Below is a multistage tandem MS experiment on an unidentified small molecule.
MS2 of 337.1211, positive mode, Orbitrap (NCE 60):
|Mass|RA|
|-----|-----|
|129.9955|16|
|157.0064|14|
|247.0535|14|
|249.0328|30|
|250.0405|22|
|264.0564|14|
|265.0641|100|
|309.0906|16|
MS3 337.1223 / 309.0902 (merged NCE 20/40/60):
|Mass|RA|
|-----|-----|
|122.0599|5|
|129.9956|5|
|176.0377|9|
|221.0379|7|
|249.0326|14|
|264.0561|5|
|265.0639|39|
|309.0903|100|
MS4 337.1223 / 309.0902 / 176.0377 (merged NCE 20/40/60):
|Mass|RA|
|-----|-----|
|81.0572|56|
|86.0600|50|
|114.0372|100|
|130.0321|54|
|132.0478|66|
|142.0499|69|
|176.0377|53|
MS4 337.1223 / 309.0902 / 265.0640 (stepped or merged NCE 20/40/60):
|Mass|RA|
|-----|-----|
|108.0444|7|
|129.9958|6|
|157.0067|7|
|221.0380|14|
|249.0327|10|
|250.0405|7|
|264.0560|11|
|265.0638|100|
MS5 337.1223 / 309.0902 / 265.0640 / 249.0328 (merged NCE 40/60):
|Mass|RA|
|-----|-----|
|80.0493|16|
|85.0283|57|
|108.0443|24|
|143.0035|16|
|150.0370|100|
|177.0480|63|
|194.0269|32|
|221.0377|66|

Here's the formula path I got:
C16H21N2O4S+, minus C2H4 gives C14H17N2O4S+, minus C2H4O gives C12H13N2O3S+, minus CH4 gives C11H9N2O3S+
Which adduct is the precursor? [M+H]+
Predicted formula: C16H20N2O4S
Q: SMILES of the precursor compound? CCOC(=O)c1sc(=Nc2ccc(OC)cc2)n(CCO)c1C
